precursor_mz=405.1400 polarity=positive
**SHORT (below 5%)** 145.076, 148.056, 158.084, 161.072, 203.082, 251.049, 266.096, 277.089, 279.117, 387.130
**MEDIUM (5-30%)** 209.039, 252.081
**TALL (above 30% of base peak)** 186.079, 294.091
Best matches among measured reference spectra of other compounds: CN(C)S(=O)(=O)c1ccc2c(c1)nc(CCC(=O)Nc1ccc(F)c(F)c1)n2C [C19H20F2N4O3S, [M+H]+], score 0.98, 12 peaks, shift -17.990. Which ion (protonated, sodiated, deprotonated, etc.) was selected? [M+H]+. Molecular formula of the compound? C19H21FN4O3S. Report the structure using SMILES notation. CN(C)S(=O)(=O)c1ccc2c(c1)nc(CCC(=O)Nc1ccc(F)cc1)n2C. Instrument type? Bruker timsTOF Pro 2. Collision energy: 40 eV. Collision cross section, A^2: 203.1.
